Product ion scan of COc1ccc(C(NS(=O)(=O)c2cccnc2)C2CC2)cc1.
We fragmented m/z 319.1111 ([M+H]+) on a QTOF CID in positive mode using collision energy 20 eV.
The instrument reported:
high (> 30 %) at m/z 161.097 [C11H13O+].
mid (5–30 %) at m/z 159.023, 171.023, 176.108 [C11H14NO+], 319.112 [C16H19N2O3S+].
low (≤ 5 %) at m/z 119.049 [C8H7O+], 141.996 [C5H4NO2S+], 159.081 [C11H11O+], 211.054 [C9H11N2O2S+].
CCS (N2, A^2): 171.9
